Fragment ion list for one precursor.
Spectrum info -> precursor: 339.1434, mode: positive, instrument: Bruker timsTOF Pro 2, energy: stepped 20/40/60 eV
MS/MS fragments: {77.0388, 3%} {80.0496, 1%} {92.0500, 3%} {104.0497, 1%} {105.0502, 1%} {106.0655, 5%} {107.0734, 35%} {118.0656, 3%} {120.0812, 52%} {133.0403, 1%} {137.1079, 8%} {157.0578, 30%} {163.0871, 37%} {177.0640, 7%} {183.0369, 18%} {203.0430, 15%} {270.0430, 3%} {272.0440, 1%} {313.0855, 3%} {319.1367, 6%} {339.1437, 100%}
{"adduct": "[M+H]+", "neutral_losses": "FH (hydrogen fluoride) to 319.1367", "formula": "C16H17F3N4O", "smiles": "Cc1cc(NC(=O)NCCc2cccnc2C)cnc1C(F)(F)F", "name": "3-[5-methyl-6-(trifluoromethyl)pyridin-3-yl]-1-[2-(2-methylpyridin-3-yl)ethyl]urea"}
